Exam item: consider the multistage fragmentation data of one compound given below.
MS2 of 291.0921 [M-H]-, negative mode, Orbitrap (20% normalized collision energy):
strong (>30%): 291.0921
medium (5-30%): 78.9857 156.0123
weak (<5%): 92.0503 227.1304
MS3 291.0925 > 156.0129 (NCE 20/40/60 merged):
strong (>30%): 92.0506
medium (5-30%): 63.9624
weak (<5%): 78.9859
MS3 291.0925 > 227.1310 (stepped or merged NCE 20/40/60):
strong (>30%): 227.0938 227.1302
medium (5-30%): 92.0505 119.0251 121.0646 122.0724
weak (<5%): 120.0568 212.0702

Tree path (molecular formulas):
C13H15N4O2S- -(C7H9N3)-> C6H6NO2S-
{"formula": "C13H16N4O2S", "smiles": "CCc1cc(NCc2ccc(S(C)(=O)=O)nc2)ncn1"}
